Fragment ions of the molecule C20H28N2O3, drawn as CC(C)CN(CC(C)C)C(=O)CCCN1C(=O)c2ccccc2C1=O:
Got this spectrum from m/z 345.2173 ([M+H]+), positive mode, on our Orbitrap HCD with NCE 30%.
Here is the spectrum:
Product m/z  Abundance    annotation
130.1586     100          C8H20N+
216.0653     93           C12H10NO3+
188.0703     38           C11H10NO2+
345.2163     22           C20H29N2O3+
148.0388     6            C8H6NO2+
198.1851     5            C12H24NO+
160.0389     4            C9H6NO2+
136.0753     4            C8H10NO+
